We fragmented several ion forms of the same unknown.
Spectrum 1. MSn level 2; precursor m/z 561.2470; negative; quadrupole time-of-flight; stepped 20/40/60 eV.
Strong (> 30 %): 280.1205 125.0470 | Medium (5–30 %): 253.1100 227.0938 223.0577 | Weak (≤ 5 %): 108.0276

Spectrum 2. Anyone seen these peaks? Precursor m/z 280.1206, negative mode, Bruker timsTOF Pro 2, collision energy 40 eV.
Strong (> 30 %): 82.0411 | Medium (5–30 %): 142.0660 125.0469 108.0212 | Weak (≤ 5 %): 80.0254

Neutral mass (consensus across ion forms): 281.1271 from 561.2470 as [2M-H]-, 281.1279 from 280.1206 as [M-H]-
Which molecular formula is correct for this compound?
C15H15N5O
Exercise: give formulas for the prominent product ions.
from the [2M-H]- precursor, 280.1205 C15H14N5O-; 253.1100 C14H13N4O-; 227.0938 C12H11N4O-; 125.0470 C4H5N4O-
Please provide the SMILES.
N#CC1CN(C(=O)Cc2nc[nH]n2)CC1c1ccccc1
